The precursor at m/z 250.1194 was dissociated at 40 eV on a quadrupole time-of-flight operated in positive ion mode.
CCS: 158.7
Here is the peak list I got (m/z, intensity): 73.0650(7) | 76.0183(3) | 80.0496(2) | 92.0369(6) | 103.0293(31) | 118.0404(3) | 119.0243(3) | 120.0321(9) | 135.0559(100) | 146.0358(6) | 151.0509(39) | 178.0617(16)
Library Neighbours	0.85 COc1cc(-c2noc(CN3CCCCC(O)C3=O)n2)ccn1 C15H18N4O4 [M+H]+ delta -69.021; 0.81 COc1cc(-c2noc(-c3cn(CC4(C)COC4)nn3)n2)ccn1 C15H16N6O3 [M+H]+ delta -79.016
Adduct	[M+H]+
Candidate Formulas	C9H16FN3O4 (-1.4 ppm), C12H15N3O3 (+3.1 ppm), C10H17F2N3S (+4.0 ppm), C7H16ClN7O (+6.6 ppm), C7H15F4N3O2 (+8.4 ppm); 9 CHNOPSFCl formulas within 10 ppm
Formula	C12H15N3O3
Precursor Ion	C12H16N3O3+
Fragments	178.0617 C8H8N3O2+; 146.0358 C7H4N3O+; 92.0369 C5H4N2+; 76.0183 C5H2N+; 73.0650 C4H9O+
Smiles	COc1cc(-c2noc(C(C)(C)OC)n2)ccn1
